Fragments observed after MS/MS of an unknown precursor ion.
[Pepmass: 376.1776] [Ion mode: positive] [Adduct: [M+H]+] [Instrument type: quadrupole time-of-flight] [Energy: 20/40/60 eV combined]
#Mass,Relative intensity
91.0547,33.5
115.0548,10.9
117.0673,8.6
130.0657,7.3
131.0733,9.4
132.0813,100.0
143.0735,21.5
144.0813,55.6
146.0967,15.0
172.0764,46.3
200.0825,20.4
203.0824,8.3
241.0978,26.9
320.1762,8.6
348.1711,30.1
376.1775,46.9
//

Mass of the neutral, [M+H]+ basis: 376.1776 - 1.0073 = 375.1703 Da
Elemental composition C21H21N5O2 (+2.1 ppm, RDBE 14), picked from 72 formulas within 10 ppm.
Fragment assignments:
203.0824 C11H11N2O2+, loss of C10H11N3
200.0825 C11H10N3O+, loss of C10H12N2O
144.0813 C10H10N+, loss of C11H12N4O2
143.0735 C10H9N+, loss of C11H13N4O2
132.0813 C9H10N+, loss of C12H12N4O2
131.0733 C9H9N+, loss of C12H13N4O2
130.0657 C9H8N+, loss of C12H14N4O2
115.0548 C9H7+, loss of C12H15N5O2
91.0547 C7H7+, loss of C14H15N5O2; benzyl/tropylium
Result: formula C21H21N5O2, SMILES Cc1ccc(-n2nnc(C(=O)Nc3ccc4c(c3)C(=O)N(C)CC4)c2C)cc1
